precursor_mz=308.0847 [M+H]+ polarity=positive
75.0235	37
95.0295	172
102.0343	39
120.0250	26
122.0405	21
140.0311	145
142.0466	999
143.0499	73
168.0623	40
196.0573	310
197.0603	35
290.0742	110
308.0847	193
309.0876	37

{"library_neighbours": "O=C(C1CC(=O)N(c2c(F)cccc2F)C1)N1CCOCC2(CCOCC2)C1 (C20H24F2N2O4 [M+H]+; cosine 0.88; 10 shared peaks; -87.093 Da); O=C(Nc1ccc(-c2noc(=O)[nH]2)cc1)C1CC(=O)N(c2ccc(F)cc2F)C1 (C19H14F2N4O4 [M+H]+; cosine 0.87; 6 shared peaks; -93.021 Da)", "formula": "C14H11F2N3O3", "fragments": "290.0742 C14H10F2N3O2+, 196.0573 C10H8F2NO+, 168.0623 C9H8F2N+, 142.0466 C7H6F2N+, 140.0311 C7H4F2N+, 102.0343 C7H4N+, 95.0295 C6H4F+, 75.0235 C6H3+", "smiles": "O=C(NC1CCN(c2c(F)cccc2F)C1=O)c1ccon1", "instrument": "Bruker timsTOF Pro 2", "collision_energy": "stepped 20/40/60 eV", "ccs": "162.9"}
